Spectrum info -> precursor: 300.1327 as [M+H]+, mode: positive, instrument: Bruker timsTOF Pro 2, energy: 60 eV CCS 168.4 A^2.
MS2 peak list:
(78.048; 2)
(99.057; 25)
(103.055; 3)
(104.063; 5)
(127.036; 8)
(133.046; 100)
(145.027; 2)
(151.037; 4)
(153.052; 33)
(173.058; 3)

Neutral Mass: 299.1245
Formula: C14H16F3N3O
Rdbe: 7
Smiles: CCc1nnc(CNC(C)c2ccc(C(F)(F)F)cc2)o1
